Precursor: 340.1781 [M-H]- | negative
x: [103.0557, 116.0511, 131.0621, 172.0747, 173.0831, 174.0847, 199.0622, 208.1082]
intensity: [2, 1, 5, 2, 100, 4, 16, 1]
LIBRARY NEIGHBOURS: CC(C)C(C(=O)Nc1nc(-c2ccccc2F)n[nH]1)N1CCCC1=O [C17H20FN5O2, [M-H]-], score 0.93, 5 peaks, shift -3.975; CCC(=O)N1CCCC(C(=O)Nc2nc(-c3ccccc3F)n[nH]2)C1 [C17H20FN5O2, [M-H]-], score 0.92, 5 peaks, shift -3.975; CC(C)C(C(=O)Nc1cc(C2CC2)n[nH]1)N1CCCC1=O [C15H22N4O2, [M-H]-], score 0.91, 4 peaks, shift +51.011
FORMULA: C18H23N5O2
FRAGMENTS: 199.0622 C10H7N4O-; 173.0831 C9H9N4-
RDBE: 10
SMILES: Cc1ccc(-c2nnc(NC(=O)C3CC(=O)N(CC(C)C)C3)[nH]2)cc1
NAME: N-[5-(4-methylphenyl)-4H-1,2,4-triazol-3-yl]-1-(2-methylpropyl)-5-oxopyrrolidine-3-carboxamide
INSTRUMENT: Bruker timsTOF Pro 2
COLLISION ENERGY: 60 eV
CCS: 194.7
